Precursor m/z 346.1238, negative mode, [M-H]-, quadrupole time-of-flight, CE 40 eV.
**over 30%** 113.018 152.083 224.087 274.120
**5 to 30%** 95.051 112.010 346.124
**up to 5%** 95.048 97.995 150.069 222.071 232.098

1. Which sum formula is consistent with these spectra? C17H21N3O3S
2. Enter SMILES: Cc1csc(NC(=O)C2CCN(C(=O)CCc3ccco3)CC2)n1
